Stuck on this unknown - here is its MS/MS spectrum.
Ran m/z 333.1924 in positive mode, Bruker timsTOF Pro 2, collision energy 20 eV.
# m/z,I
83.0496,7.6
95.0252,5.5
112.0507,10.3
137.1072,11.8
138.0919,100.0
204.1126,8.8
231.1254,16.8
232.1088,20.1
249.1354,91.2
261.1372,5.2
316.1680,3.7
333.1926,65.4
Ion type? [M+H]+
Neutral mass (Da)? 332.1848
Proposed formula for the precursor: C17H25N4O3+
Peak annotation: 249.1354 C12H17N4O2+, 232.1088 C12H14N3O2+, 231.1254 C12H15N4O+, 204.1126 C11H14N3O+, 138.0919 C8H12NO+, 137.1072 C8H13N2+, 112.0507 C4H6N3O+, 83.0496 C5H7O+
Which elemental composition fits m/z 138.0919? C8H12NO+
From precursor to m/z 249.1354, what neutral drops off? C5H8O
Top-ranked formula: C17H24N4O3
How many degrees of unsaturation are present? 8
Functional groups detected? amide; lactam; pyrazole
Output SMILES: C1COCCC1n1nccc1C(=O)NC1CCC(=O)NC1C1CC1
